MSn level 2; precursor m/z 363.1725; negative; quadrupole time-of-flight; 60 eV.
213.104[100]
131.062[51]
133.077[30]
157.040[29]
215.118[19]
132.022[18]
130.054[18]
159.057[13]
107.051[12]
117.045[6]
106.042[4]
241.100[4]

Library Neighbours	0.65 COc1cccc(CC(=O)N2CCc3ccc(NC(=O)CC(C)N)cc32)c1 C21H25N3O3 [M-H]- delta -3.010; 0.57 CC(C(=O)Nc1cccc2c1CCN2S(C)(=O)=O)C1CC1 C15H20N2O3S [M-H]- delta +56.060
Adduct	[M-H]-
Candidate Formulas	C22H24N2O3 (+3.0 ppm), C9H26F2N8O3S (-5.2 ppm), C9H24ClF3N10 (-7.8 ppm), C22H27ClF2 (+7.8 ppm), C19H26ClFN4 (-8.9 ppm); 58 CHNOPSFCl formulas within 10 ppm
Formula	C22H24N2O3
Precursor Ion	C22H23N2O3-
Fragments	215.118 C13H15N2O-, 213.104 C13H13N2O-, 159.057 C9H7N2O-, 157.040 C9H5N2O-, 133.077 C8H9N2-, 132.022 C8H4O2-, 131.062 C8H7N2-, 130.054 C8H6N2-
Rdbe	12
Groups	amide; methoxy; benzene ring
Smiles	c12cc(NC(=O)C3(C)CC3)ccc1CCN2C(=O)Cc1cccc(OC)c1
